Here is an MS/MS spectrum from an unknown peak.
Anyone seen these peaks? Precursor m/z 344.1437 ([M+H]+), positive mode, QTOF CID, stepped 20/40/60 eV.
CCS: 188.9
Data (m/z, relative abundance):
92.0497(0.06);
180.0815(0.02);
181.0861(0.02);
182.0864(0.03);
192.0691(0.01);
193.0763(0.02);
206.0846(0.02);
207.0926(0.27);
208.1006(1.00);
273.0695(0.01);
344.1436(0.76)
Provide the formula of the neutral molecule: C18H21N3O2S. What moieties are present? sulfonamide, benzene ring, pyridine, imidazole. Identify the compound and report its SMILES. c1cc(S(=O)(=O)N(CC)CC)ccc1-c1cn2cc(C)ccc2n1.
